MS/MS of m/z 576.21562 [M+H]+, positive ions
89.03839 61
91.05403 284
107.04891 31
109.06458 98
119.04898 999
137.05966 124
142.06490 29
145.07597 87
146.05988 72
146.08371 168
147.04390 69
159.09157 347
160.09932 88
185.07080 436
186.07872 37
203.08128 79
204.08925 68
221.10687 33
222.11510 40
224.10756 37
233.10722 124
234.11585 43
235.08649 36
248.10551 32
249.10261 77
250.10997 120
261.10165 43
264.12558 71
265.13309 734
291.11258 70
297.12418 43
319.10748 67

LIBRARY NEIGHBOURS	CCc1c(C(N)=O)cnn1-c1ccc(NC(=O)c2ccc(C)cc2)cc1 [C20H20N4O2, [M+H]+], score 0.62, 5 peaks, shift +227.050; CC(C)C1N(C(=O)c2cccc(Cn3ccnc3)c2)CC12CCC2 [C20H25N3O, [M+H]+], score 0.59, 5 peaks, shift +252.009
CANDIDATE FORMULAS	C28H37ClF3NO4S (-0.1 ppm), C20H37F3N7O3PS2 (-1.0 ppm), C31H33N3O6S (-1.2 ppm), C29H32F3N3O4S (+3.1 ppm); 270 CHNOPSFCl formulas within 5 ppm
FORMULA	C31H33N3O6S
PRECURSOR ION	C31H34N3O6S+
FRAGMENTS	265.13309 C17H17N2O+; 185.07080 C11H9N2O+; 119.04898 C8H7O+
DIAGNOSTIC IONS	91.05403 = benzyl/tropylium
GROUPS	amide; methoxy; sulfonamide; carbamate; benzene ring; indole
NAME	zafirlukast
SMILES	O=C(Nc1ccc2c(c1)c(Cc1ccc(C(=O)NS(=O)(=O)c3ccccc3C)cc1OC)cn2C)OC1CCCC1
INSTRUMENT	Orbitrap ID-X
COLLISION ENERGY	NCE 60%
